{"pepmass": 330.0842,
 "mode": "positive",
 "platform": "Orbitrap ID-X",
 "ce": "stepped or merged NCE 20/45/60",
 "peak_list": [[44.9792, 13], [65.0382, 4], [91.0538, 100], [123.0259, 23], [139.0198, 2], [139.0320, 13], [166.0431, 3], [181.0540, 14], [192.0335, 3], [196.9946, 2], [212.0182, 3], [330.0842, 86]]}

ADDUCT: [M+H]+
FORMULA: C15H15N5S2
DIAGNOSTIC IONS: 91.0538 = benzyl/tropylium
RDBE: 11
SMILES: CSc1nc(C)cc(-n2cnc(SCc3ccccc3)n2)n1
